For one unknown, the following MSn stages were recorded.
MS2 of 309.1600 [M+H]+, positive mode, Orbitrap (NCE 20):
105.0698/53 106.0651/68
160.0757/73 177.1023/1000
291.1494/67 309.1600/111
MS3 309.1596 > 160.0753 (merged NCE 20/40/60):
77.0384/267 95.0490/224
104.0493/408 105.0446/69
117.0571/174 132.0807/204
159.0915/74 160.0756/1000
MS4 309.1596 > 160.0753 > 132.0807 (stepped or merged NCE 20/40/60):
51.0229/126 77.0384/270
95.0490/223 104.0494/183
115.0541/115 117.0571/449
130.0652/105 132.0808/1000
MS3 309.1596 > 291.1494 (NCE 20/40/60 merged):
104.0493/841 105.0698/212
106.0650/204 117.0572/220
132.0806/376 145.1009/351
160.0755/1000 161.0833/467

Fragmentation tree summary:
C19H21N2O2+ -(C9H11NO)-> C10H10NO+ -(CO)-> C9H10N+
C19H21N2O2+ -(H2O)-> C19H19N2O+
{"formula": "C19H20N2O2", "smiles": "Cc1ccccc1CC(=O)NC1CCN(c2ccccc2)C1=O"}
